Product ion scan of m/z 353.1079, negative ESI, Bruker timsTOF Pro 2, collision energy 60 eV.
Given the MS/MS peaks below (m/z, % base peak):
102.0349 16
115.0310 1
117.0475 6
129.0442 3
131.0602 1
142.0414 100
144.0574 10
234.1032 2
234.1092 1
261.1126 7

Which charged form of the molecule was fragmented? [M-H]-
What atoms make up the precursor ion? C18H17N4O2S-
What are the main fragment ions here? 261.1126 C16H13N4-, 144.0574 C8H6N3-, 142.0414 C8H4N3-, 117.0475 C7H5N2-, 102.0349 C7H4N-
Write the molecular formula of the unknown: C18H18N4O2S
Which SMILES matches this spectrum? O=S1(=O)CCCN1c1cccc(CNc2ncnc3ccccc23)c1
